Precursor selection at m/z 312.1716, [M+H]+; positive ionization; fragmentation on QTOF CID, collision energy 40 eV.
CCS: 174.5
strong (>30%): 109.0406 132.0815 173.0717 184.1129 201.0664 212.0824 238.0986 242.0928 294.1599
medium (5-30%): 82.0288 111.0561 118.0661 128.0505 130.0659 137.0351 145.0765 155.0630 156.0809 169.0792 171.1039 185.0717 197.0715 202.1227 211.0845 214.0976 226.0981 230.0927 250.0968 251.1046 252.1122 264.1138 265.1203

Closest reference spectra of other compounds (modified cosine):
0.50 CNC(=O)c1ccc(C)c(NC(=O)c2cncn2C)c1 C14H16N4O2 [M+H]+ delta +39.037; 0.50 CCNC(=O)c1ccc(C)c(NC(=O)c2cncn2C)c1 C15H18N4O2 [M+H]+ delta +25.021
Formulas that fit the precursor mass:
C11H21N9S (+0.8 ppm), C18H21N3O2 (+3.0 ppm), C13H21F4N3O (+7.2 ppm), C11H18FN9O (+8.0 ppm); 26 CHNOPSFCl formulas within 10 ppm
What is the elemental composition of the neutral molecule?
C18H21N3O2
Which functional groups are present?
amide; methoxy; benzene ring; pyrimidine
Canonical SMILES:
CCCC1CCc2ccccc2N1C(=O)c1cc(OC)ncn1
